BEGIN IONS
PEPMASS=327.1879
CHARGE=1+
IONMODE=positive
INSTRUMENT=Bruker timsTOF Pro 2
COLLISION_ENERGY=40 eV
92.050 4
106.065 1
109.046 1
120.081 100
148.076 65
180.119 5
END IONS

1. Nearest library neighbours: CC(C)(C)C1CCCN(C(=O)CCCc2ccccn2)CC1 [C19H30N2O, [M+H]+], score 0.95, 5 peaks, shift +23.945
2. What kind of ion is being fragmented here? [M+H]+
3. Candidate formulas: C20H23FN2O (+3.6 ppm), C16H29ClF2O2 (-5.5 ppm), C19H31ClS (-8.8 ppm); 29 CHNOPSFCl formulas within 10 ppm
4. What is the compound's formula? C20H23FN2O
5. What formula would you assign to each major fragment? 180.119 C11H15FN+, 148.076 C9H10NO+, 120.081 C8H10N+
6. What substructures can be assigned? amide, benzene ring, pyridine, pyrrolidine, aryl fluoride
7. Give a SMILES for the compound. c1(F)cccc(CC2CCCN2C(=O)CCCc2ccccn2)c1
8. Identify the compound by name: 1-{2-[(3-fluorophenyl)methyl]pyrrolidin-1-yl}-4-(pyridin-2-yl)butan-1-one
